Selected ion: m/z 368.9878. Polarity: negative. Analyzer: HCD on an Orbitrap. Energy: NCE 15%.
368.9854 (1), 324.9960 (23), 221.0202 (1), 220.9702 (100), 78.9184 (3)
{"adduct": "[M-H]-", "neutral_mass": "369.9953", "formula": "C17H11BrN2O3", "precursor_ion": "C17H10BrN2O3-", "groups": "carboxylic acid; amide; benzene ring; pyridine; aryl bromide", "smiles": "Brc1ccc(NC(=O)c2ccccc2C(=O)O)c2ncccc12"}
